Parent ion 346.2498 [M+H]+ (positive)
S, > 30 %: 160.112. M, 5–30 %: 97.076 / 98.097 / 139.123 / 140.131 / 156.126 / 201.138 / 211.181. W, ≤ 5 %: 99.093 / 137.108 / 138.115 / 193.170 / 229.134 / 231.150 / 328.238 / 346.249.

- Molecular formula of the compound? C20H31N3O2
- Rings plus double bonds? 7
- Write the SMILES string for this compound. Cc1ccc(N2CCCC(N3CCN(CC(C)(C)O)CC3)C2=O)cc1
- Which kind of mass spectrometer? Bruker timsTOF Pro 2
- CE: 40 eV
- Collision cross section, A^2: 182.2
